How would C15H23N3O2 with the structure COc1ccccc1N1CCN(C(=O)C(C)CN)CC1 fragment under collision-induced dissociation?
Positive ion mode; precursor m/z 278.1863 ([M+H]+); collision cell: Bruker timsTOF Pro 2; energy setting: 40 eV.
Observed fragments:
150.0922 100 C9H12NO+
193.1343 76 C11H17N2O+
120.0453 33 C7H6NO+
121.0528 21 C7H7NO+
219.1135 19 C12H15N2O2+
118.0658 17 C8H8N+
136.0763 12 C8H10NO+
134.0606 12 C8H8NO+
148.0764 9 C9H10NO+
191.1176 9 C11H15N2O+
190.1106 8 C11H14N2O+
135.0680 8 C8H9NO+
CCS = 171.2
